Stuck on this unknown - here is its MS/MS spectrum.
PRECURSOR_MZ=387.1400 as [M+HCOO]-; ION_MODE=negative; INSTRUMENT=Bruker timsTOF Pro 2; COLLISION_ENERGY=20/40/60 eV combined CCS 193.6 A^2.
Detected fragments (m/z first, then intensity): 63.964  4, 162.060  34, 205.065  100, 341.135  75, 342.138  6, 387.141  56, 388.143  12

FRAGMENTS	341.135 C16H22FN2O3S-; 205.065 C7H13N2O3S-; 162.060 C6H12NO2S-; 63.964 O2S-
FORMULA	C16H23FN2O3S
SMILES	Cc1cc(F)ccc1CCNC(=O)NCC1CCS(=O)(=O)CC1
